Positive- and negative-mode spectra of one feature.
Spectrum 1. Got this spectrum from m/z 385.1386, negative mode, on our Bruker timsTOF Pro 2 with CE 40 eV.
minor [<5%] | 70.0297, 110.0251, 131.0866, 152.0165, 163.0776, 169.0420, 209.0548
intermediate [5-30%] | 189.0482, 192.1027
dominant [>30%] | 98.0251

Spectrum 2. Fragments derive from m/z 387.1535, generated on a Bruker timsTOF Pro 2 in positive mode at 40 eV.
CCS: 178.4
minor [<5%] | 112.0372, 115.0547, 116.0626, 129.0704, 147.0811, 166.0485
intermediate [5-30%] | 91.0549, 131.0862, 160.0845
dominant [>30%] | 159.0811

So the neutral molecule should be 386.1459 from 385.1386 as [M-H]-, 386.1462 from 387.1535 as [M+H]+.
1. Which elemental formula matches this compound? C18H21F3N2O4
2. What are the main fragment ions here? from the [M+H]+ precursor, 166.0485 C6H7F3NO+, 116.0626 C9H8+
3. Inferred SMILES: C(F)(F)(F)CN1CC(C(=O)NCC(Cc2cccc(C)c2)C(=O)O)CC1=O
4. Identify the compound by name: 2-[(3-methylphenyl)methyl]-3-{[5-oxo-1-(2,2,2-trifluoroethyl)pyrrolidin-3-yl]formamido}propanoic acid
